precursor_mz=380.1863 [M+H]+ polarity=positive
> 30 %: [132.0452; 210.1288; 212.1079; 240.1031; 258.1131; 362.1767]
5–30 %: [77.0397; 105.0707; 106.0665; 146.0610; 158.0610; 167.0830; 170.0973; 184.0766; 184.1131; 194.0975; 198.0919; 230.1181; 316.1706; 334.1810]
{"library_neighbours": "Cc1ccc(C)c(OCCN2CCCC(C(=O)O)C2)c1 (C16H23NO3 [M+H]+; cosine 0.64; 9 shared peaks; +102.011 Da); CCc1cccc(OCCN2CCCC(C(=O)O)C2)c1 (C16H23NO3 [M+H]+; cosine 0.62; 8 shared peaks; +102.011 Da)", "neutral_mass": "379.1784", "formula": "C23H25NO4", "fragments": "362.1767 C23H24NO3+, 258.1131 C15H16NO3+, 240.1031 C15H14NO2+, 212.1079 C14H14NO+, 132.0452 C8H6NO+", "neutral_losses": "H2O (water) to 362.1767", "smiles": "O=C(Nc1cccc(COCCc2ccccc2)c1)C1CC2(C1)CC2C(=O)O", "instrument": "Bruker timsTOF Pro 2", "collision_energy": "20/40/60 eV combined", "ccs": "191.8"}
